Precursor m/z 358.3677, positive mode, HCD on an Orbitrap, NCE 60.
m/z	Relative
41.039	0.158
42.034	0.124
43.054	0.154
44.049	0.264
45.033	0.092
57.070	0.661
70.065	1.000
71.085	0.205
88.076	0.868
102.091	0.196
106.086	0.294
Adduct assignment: [M+H]+
Mass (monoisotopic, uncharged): 357.3607
Formula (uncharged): C22H47NO2
State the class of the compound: Organonitrogen compounds / Amines
Which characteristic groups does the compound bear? alcohol, tertiary amine, long alkyl chain
Name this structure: Stearyldiethanolamine
What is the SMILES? C(CCCC)CCCCCCCCCCCCCN(CCO)CCO
